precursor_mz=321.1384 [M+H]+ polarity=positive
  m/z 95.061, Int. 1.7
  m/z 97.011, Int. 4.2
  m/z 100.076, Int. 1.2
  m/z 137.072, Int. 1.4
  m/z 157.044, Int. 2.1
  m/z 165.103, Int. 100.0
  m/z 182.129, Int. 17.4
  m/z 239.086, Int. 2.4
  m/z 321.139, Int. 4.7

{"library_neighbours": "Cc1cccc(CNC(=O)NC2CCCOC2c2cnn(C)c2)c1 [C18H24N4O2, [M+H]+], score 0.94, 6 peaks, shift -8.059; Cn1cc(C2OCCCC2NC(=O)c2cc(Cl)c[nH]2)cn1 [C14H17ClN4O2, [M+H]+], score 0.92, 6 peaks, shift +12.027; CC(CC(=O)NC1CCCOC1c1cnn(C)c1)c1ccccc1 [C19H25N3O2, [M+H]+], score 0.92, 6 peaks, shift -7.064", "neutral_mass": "320.1307", "formula": "C15H20N4O2S", "precursor_ion": "C15H21N4O2S+", "name": "1-[(2R,3S)-2-(1-methyl-1H-pyrazol-4-yl)oxan-3-yl]-3-[(thiophen-3-yl)methyl]urea", "smiles": "Cn1cc(C2OCCCC2NC(=O)NCc2ccsc2)cn1", "instrument": "Bruker timsTOF Pro 2", "collision_energy": "20 eV", "ccs": "166.2"}
